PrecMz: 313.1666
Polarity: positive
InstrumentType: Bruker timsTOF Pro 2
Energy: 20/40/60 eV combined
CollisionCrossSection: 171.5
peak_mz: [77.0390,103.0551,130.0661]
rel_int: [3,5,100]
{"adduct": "[M+H]+", "neutral_mass": "312.1586", "candidate_formulas": "C9H22ClFN8O (+1.3 ppm), C17H20N4O2 (+2.2 ppm), C14H24ClF3N2 (+4.2 ppm), C13H28O6S (-4.3 ppm), C14H24N4O2S (-8.6 ppm); 31 CHNOPSFCl formulas within 10 ppm", "formula": "C17H20N4O2", "smiles": "Cc1noc(C2CCC(CNCc3cccc4[nH]ccc34)O2)n1"}
